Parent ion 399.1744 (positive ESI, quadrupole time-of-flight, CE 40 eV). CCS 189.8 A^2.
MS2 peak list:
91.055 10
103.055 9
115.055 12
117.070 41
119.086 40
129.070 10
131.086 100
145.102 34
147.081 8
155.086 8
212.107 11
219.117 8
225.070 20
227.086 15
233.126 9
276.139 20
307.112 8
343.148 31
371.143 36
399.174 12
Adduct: [M+H]+
Formula: C22H26N2O3S
Smiles: CNS(=O)(=O)c1cccc2c1CCN(C(=O)C1(c3ccccc3C)CCC1)C2
